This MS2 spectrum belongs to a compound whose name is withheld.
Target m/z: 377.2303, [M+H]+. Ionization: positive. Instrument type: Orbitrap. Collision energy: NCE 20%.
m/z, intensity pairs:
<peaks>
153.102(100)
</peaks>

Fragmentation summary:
153.102 C8H13N2O+
Note: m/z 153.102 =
C8H13N2O+
Which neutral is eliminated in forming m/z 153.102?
C10H16N4O2
Anyone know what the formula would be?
C18H28N6O3
Detected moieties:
alcohol, secondary amine, pyrrolidine, pyrazole, pyrimidine
Structure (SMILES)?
Cc1nn(CCO)c(C)c1CNC1CCN(c2cc(=O)n(C)c(=O)n2C)C1
